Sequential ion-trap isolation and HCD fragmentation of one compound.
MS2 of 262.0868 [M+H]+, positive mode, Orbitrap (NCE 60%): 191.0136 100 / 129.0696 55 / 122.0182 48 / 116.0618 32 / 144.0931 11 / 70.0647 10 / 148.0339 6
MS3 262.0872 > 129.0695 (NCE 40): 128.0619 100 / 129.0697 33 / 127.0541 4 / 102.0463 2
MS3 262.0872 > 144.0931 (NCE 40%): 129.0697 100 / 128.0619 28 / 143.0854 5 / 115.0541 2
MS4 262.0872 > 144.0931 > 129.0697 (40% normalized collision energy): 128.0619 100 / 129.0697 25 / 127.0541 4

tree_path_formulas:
C12H15F3NS+ -(C2H6F3NS)-> C10H9+
C12H15F3NS+ -(CH3F3NS)-> C11H12+ -(CH3)-> C10H9+
Formula	C12H14F3NS
Smiles	FC(F)(F)Sc1ccc(C2CCCNC2)cc1
